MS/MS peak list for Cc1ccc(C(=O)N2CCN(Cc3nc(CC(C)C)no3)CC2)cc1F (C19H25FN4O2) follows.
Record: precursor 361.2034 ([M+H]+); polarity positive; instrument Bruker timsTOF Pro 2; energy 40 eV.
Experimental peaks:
Strong, >30% at m/z 137.0408 [C8H6FO+].
Medium, 5-30% at m/z 109.0457 [C7H6F+] / 180.0828 [C10H11FNO+] / 235.1249 [C13H16FN2O+].
Weak, <5% at m/z 206.0978 [C12H13FNO+].
Ion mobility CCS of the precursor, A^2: 196.2
